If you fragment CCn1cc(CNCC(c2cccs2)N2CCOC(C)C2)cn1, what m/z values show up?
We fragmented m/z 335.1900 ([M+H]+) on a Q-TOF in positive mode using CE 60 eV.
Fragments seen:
81.045(1000) C4H5N2+
97.011(987) C5H5S+
109.076(550) C6H9N2+
111.026(40) C6H7S+
149.030(25) C8H7NS+
95.061(25) C5H7N2+
